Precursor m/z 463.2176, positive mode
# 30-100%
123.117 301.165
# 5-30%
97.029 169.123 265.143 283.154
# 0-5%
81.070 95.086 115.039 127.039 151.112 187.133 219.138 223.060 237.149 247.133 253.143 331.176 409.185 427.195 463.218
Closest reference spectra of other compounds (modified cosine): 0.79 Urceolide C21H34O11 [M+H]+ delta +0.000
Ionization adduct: [M+H]+
Exact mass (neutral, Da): 462.2101
Which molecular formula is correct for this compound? C21H34O11
Instrument: Orbitrap ID-X
CE: 15% (normalized)
